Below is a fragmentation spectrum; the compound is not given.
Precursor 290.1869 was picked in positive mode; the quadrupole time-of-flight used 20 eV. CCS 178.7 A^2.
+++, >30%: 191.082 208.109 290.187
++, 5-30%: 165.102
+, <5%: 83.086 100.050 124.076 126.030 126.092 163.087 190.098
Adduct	[M+H-H2O]+
Neutral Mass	307.1896
Precursor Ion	C16H24N3O2+
Fragments	208.109 C10H14N3O2+, 191.082 C10H11N2O2+, 190.098 C10H12N3O+, 165.102 C9H13N2O+, 163.087 C9H11N2O+, 83.086 C6H11+
Formula	C16H25N3O3
Rdbe	6
Groups	amide, alcohol
Smiles	O=C(Cc1noc(CC2(O)CCCC2)n1)NC1CCCCC1
